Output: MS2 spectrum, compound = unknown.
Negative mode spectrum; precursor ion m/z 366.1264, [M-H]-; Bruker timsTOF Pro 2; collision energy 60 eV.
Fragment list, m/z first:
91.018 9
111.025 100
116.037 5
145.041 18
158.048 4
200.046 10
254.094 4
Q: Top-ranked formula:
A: C20H18FN3O3
Q: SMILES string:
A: O=C(c1n[nH]c2ccccc2c1=O)N1CCC(Oc2ccc(F)cc2)CC1
